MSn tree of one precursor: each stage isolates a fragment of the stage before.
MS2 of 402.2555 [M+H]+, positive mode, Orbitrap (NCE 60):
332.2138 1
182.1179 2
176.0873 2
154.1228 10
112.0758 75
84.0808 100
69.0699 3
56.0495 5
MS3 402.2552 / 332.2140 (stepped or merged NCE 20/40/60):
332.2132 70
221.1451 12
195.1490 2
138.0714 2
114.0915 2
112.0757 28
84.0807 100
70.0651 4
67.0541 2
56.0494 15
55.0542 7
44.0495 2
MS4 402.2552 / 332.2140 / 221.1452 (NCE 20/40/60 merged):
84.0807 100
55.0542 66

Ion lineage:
C23H33FN3O2+, minus C4H6O gives C19H27FN3O+, minus C6H9NO gives C13H18FN2+
{"formula": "C23H32FN3O2", "smiles": "CCCC(=O)N1CCCC(C(=O)N2CCC(N3CCc4cc(F)ccc43)CC2)C1"}
